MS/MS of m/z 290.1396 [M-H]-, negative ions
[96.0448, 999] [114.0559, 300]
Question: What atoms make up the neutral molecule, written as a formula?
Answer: C16H21NO4
Question: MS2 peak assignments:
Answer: 114.0559 C5H8NO2-, 96.0448 C5H6NO-
Question: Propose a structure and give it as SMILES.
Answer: C1C(O)CC1C(=O)NCC(CC)(C(=O)O)c1ccccc1
Question: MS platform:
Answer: Bruker timsTOF Pro 2
Question: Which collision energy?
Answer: 20 eV
Question: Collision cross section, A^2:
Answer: 249.3
